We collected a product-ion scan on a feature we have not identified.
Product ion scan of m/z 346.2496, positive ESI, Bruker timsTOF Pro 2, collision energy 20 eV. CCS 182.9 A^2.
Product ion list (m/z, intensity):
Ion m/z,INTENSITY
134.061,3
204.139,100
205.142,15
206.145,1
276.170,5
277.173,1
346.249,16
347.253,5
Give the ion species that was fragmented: [M+H]+
What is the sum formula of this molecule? C20H31N3O2
Molecular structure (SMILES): CC(=O)NC1CCCN(C(=O)c2cccc(NC(C)C(C)C)c2C)C1
